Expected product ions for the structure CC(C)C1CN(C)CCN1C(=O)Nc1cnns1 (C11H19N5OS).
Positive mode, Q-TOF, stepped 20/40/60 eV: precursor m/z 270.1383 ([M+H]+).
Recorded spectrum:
143.1551 100
127.9919 79
113.0715 66
169.1342 41
270.1390 24
100.1125 7
71.9905 6
242.1334 6
127.0871 5
87.0921 3
70.0288 2
126.1287 2
